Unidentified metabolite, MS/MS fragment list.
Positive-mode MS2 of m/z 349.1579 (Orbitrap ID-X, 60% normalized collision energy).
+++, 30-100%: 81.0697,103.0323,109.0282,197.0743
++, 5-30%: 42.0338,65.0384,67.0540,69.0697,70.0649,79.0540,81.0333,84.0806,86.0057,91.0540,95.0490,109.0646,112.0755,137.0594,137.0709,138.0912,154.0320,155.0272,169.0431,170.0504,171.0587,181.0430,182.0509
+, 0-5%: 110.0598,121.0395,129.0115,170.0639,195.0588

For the [M+H]+ case the neutral comes to 349.1579 - 1.0073 = 348.1506 Da.
Formula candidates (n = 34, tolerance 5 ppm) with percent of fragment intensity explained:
C18H24N2O3S -0.4 ppm, 100%
C12H25N6O2PS +2.6 ppm, 100%
C15H25FN2O4S -3.7 ppm, 100%
C11H21FN8O2S +4.0 ppm, 100%
Parsimony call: C18H24N2O3S (-0.4 ppm, RDBE 8) beats C12H25N6O2PS, which covers the fragments equally but needs more heteroatom kinds.
Candidate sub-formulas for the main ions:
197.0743 C9H13N2OS+, loss of C9H12O2
154.0320 C7H8NOS+, loss of C11H17NO2
109.0282 C6H5O2+, loss of C12H20N2OS
81.0697 C6H9+, loss of C12H16N2O3S
67.0540 C5H7+, loss of C13H18N2O3S
Fragment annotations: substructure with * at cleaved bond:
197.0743 *CCSc1nc(=O)c(CC)c(C)[nH]1
109.0282 *Oc1ccc(O*)cc1
Solution: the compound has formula C18H24N2O3S and SMILES CCc1c(C)[nH]c(SCCOc2ccc(OC(C)C)cc2)nc1=O.
